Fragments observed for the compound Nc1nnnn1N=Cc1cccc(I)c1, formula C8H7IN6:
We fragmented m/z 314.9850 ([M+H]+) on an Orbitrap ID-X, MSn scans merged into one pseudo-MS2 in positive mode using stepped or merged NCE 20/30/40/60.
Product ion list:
- tall (30-100%): 43.0290, 89.0384 [C7H5+], 90.0463, 104.0493 [C7H6N+], 118.0524, 132.0681, 160.0743, 216.9509
- medium (5-30%): 51.0229, 57.0321, 63.0228, 64.0307, 77.0385 [C6H5+], 86.0459 [CH4N5+], 91.0415, 105.0572 [C7H7N+], 131.0602, 241.9462, 314.9850 [C8H8IN6+]
